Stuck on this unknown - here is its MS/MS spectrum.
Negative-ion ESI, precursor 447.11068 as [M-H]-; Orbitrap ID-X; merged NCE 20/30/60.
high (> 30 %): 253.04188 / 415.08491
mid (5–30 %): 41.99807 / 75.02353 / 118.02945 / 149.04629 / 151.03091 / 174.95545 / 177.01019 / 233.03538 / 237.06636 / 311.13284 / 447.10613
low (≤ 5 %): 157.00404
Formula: C23H17FN4O5
Structural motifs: amide; methoxy; carbamate; benzene ring; pyrimidine; aryl fluoride
Inferred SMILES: COC(=O)Nc1cc(NC(=O)c2ccc3c(=O)n(-c4ccccc4)c(=O)[nH]c3c2)ccc1F
